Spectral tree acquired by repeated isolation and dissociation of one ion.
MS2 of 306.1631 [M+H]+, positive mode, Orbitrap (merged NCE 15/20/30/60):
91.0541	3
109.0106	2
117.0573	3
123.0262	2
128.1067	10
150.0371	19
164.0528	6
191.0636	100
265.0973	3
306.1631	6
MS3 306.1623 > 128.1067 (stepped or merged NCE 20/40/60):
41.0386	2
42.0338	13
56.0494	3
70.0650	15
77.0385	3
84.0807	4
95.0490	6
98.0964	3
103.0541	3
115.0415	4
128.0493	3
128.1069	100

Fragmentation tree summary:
C16H24N3OS+ -(C9H10N2S)-> C7H14NO+
{"formula": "C16H23N3OS", "smiles": "C(NCc1sc2nc(C)nc(C)c2c1C)C1CCCCO1"}
